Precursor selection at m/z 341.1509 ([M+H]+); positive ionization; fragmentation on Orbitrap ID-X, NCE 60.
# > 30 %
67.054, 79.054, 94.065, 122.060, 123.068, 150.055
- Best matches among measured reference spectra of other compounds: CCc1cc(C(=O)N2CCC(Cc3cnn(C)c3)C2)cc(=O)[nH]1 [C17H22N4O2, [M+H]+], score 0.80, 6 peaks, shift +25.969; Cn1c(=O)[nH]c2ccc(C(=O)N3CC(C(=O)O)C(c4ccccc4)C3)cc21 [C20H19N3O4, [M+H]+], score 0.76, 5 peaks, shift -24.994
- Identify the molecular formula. C19H20N2O4
- Elemental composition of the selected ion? C19H21N2O4+
- Main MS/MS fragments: 150.055 C8H8NO2+; 123.068 C7H9NO+; 122.060 C7H8NO+; 94.065 C6H8N+; 67.054 C5H7+
- Going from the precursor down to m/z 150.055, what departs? C11H13NO2
- Which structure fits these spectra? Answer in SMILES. CCc1cc(C(=O)Nc2ccc3c(c2)OC2(CCCC2)O3)cc(=O)[nH]1
